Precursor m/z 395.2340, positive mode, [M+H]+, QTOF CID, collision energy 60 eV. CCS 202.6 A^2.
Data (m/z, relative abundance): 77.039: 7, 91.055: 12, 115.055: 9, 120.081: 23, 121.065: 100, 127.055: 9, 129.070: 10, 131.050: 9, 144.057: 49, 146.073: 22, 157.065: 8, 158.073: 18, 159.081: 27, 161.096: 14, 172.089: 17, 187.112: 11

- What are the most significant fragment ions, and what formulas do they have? 172.089 C12H12O+, 161.096 C11H13O+, 159.081 C11H11O+, 158.073 C11H10O+, 146.073 C10H10O+, 144.057 C10H8O+, 121.065 C8H9O+, 120.081 C8H10N+
- m/z 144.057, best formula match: C10H8O+
- For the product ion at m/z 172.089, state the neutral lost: C12H19N2O2
- what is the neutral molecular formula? C24H30N2O3
- Does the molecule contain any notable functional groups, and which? amide; methoxy; secondary amine; benzene ring
- SMILES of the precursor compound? C1CC(CNC(C)C(=O)N2CCc3ccccc32)(c2ccc(OC)cc2)CCO1
